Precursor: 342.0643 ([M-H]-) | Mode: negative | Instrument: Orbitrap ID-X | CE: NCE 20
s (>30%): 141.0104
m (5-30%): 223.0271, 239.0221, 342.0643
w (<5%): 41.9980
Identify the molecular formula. C17H14ClN3O3. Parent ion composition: C17H13ClN3O3-. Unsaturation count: 12. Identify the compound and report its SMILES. Cc1cc(Cl)ccc1OCC(=O)Nc1nonc1-c1ccccc1.
